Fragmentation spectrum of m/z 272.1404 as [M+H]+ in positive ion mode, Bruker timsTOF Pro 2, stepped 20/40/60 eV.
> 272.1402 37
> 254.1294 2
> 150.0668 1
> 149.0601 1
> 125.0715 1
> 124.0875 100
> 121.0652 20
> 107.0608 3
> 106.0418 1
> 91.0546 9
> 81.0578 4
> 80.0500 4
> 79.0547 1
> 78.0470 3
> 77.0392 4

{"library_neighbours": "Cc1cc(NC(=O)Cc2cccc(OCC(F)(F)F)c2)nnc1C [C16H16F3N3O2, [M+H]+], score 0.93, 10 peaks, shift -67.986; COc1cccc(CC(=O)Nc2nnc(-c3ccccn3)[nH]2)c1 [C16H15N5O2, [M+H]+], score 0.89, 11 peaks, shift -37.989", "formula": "C15H17N3O2", "fragments": "124.0875 C6H10N3+, 121.0652 C8H9O+, 91.0546 C7H7+", "diagnostic_ions": "91.0546 = benzyl/tropylium, 77.0392 = phenyl", "rdbe": "9", "smiles": "COc1cccc(CC(=O)Nc2cc(C)c(C)nn2)c1"}
